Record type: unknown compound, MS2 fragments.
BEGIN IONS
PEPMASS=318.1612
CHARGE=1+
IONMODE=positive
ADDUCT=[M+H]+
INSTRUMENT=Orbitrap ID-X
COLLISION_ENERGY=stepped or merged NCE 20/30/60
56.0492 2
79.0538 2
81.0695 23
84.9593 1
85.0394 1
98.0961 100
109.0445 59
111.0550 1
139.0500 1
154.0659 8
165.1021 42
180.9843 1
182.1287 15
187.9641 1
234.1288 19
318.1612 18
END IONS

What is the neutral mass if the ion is [M+H]+? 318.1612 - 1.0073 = 317.1539 Da.
Formula: C17H20FN3O2, -0.1 ppm, RDBE 9 (one of 15 candidates at 5 ppm).
Assign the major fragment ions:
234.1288 C14H17FNO+, loss of C3H4N2O
182.1287 C9H16N3O+, loss of C8H5FO
165.1021 C9H13N2O+, loss of C8H8FNO
154.0659 C8H9FNO+, loss of C9H12N2O
109.0445 C7H6F+, loss of C10H15N3O2; fluorobenzyl
98.0961 C6H12N+, loss of C11H9FN2O2
81.0695 C6H9+, loss of C11H12FN3O2
Name: 2-(4-fluorophenyl)-N-[1-(3-methyl-1,2,4-oxadiazol-5-yl)cyclohexyl]acetamide; Formula: C17H20FN3O2; SMILES: c1(CC(=O)NC2(c3nc(C)no3)CCCCC2)ccc(F)cc1
